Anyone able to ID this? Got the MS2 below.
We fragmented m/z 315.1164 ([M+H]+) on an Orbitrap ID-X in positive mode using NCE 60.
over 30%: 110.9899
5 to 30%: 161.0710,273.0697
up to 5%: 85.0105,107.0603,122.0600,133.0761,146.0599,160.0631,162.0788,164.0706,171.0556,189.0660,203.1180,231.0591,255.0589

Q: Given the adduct [M+H]+, what is the neutral mass? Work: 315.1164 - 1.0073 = 314.1091 Da.
26 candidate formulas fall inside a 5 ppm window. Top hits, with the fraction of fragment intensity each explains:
C8H20FN6O2PS +0.4 ppm, 98%
C17H18N2O2S +0.7 ppm, 100%
C14H19FN2O3S -2.9 ppm, 84%
Tied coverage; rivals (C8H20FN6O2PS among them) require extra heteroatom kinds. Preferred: C17H18N2O2S, +0.7 ppm, RDBE 10.
Fragments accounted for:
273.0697 C14H13N2O2S+, loss of propene (C3H6)
255.0589 C14H11N2OS+, loss of C3H8O
161.0710 C9H9N2O+, loss of C8H10OS
146.0599 C9H8NO+, loss of C8H11NOS
133.0761 C8H9N2+, loss of C9H10O2S
110.9899 C5H3OS+, loss of C12H16N2O
Substructure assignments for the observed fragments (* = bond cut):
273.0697 *N1C(=O)CCc2cc(NC(=O)c3cccs3)ccc21
255.0589 *c1cc(NC(=O)c2cccs2)ccc1N(*)CCC
161.0710 *Nc1ccc2c(c1)CCC(=O)N2*
146.0599 *c1ccc2c(c1)CCC(=O)N2*
Formula C17H18N2O2S - structure CCCN1C(=O)CCc2cc(NC(=O)c3cccs3)ccc21.
